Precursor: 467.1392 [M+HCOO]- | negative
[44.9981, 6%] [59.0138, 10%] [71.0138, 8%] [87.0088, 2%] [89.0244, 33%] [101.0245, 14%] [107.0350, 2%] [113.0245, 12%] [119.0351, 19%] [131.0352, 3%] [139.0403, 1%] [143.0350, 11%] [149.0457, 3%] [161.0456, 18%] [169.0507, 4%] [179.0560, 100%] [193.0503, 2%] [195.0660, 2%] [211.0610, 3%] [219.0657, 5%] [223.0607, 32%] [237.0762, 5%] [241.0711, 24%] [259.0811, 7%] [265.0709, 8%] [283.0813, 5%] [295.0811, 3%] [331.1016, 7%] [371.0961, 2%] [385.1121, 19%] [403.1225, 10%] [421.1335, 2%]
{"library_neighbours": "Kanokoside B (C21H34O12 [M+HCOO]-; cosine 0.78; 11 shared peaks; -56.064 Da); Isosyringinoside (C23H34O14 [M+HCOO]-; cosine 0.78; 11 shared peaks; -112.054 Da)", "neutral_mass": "422.1424", "formula": "C17H26O12", "fragments": "385.1121 C17H21O10-, 241.0711 C11H13O6-, 223.0607 C11H11O5-, 179.0560 C6H11O6-, 89.0244 C3H5O3-", "rdbe": "5", "np_class": "Terpenoids; Monoterpenoids", "smiles": "COC(=O)C1=COC(OC2OC(CO)C(O)C(O)C2O)C2C1(O)CC(O)C2(C)O", "name": "Lamiide", "reported_from": "Phyla dulcis, Phlomis linearis and 18 more", "instrument": "Orbitrap ID-X", "collision_energy": "20% (normalized)"}
